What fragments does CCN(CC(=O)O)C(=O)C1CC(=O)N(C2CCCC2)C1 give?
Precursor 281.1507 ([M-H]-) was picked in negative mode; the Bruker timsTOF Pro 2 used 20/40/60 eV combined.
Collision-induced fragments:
102.0558 ... 252 C4H8NO2-, 126.0920 ... 215 C7H12NO-, 140.0710 ... 278 C7H10NO2-, 150.0923 ... 448 C9H12NO-, 178.0872 ... 360 C10H12NO2-, 180.1026 ... 211 C10H14NO2-, 237.1613 ... 308 C13H21N2O2-, 281.1505 ... 1000 C14H21N2O4-
Collision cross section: 171.5
